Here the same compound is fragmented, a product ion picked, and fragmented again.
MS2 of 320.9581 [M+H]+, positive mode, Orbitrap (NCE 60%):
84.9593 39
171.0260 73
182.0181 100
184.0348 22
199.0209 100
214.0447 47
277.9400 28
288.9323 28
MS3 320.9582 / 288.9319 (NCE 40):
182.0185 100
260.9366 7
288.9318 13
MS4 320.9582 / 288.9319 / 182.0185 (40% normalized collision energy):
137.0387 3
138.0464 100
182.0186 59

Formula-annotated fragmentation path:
C14H10BrO2S+, minus CH4O gives C13H6BrOS+, minus CBrO gives C12H6S+
FORMULA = C14H9BrO2S
SMILES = COc1cc2ccccc2c(=O)c2cc(Br)sc12
